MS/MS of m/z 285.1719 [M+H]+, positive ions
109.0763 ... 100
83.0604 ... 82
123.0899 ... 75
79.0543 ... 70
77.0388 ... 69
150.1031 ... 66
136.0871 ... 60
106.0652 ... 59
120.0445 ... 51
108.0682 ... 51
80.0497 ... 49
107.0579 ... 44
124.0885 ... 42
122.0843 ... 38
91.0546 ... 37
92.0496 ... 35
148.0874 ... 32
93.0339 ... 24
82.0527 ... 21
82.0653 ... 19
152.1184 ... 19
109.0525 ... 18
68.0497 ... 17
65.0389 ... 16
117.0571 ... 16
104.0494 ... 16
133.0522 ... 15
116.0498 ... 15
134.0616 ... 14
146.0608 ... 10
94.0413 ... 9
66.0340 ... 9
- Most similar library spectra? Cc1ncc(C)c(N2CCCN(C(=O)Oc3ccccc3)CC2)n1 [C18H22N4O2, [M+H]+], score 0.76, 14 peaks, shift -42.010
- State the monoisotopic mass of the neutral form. 284.1637
- what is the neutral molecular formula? C16H20N4O
- Which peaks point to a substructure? 77.0388 = phenyl
- In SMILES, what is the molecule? C1CN(c2ccccc2O)CCN1c1cc(C)nc(C)n1
- Which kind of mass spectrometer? Bruker timsTOF Pro 2
- CE: 60 eV
- CCS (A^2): 173.4
